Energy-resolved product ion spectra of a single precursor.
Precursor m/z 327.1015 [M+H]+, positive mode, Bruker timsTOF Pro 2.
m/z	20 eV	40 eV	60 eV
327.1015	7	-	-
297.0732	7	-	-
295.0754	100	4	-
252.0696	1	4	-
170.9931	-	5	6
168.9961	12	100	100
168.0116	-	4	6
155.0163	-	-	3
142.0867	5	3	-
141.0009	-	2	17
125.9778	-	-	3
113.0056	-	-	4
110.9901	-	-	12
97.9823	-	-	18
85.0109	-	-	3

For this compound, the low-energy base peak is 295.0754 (C13H15N2O4S+) and the high-energy base peak is 168.9961 (C7H5O3S+).
FRAGMENTS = 295.0754 C13H15N2O4S+; 168.9961 C7H5O3S+; 141.0009 C6H5O2S+; 110.9901 C5H3OS+; 97.9823 C4H2OS+
FORMULA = C14H18N2O5S
SMILES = O(C)C(=O)c1ccc(C(=O)NC2CCCN(C(=O)OC)C2)s1
